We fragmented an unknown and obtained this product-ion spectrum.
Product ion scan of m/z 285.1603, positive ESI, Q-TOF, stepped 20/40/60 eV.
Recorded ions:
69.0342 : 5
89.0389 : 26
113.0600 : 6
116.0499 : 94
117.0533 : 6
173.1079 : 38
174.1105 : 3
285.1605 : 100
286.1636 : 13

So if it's [M+H-2H2O]+, the molecule itself is 285.1603 + 35.0139 = 320.1742 Da.
Candidates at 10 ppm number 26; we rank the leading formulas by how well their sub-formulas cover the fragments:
C17H24N2O4 +1.7 ppm, 85%
C10H21FN8O3 +6.5 ppm, 84%
C11H25N6O3P +4.9 ppm, 82%
Parsimony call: C17H24N2O4 (+1.7 ppm, RDBE 7) beats C10H21FN8O3, which covers the fragments equally but needs more heteroatom kinds.
Sub-formulas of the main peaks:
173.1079 C11H13N2+, loss of C6H8O2
116.0499 C8H6N+, loss of C9H15NO2
113.0600 C6H9O2+, loss of C11H12N2
89.0389 C7H5+, loss of C10H16N2O2
69.0342 C4H5O+, loss of C13H16N2O
The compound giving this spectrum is 2-[(oxolan-2-yl)methoxy]-N-[(2R,3S)-2-(pyridin-4-yl)oxan-3-yl]acetamide, C17H24N2O4, SMILES O=C(COCC1CCCO1)NC1CCCOC1c1ccncc1.
